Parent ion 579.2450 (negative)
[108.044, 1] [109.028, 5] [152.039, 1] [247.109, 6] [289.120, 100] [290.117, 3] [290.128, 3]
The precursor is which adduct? [2M-H]-
What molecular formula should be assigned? C15H18N2O4
Write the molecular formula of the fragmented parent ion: C30H35N4O8-
Key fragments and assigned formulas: 289.120 C15H17N2O4-; 247.109 C13H15N2O3-; 109.028 C6H5O2-
Functional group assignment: amide; phenol; benzene ring
Predicted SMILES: n1oc(C)c(C(C)CNC(=O)c2cc(O)cc(O)c2)c1C
Instrument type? Bruker timsTOF Pro 2
Collision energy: stepped 20/40/60 eV
CCS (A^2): 230.9
